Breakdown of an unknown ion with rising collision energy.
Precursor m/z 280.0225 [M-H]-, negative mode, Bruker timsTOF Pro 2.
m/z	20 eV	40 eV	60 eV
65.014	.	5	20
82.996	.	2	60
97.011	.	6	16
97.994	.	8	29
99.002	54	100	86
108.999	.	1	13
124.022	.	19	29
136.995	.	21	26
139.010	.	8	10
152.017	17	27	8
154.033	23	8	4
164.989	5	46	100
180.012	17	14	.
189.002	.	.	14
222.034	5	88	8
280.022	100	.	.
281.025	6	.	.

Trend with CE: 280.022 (C11H10N3O2S2-) dominant early, 164.989 (C7H3NO2S-) dominant late.
formula: C11H11N3O2S2
smiles: CN(CC(=O)Nc1nccs1)C(=O)c1ccsc1
name: 2-[N-methyl-1-(thiophen-3-yl)formamido]-N-(1,3-thiazol-2-yl)acetamide
